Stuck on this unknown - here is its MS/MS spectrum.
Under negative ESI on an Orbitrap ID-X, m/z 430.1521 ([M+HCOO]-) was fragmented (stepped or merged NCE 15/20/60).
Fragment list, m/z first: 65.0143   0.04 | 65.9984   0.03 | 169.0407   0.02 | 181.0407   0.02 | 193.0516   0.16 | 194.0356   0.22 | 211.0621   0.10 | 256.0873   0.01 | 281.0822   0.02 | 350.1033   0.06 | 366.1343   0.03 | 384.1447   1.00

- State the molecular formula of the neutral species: C22H19N5O2
- Double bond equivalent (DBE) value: 16
- Identify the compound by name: Acumapimod
- Suggested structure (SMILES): Cc1ccc(C(=O)NC2CC2)cc1-n1ncc(C(=O)c2cccc(C#N)c2)c1N
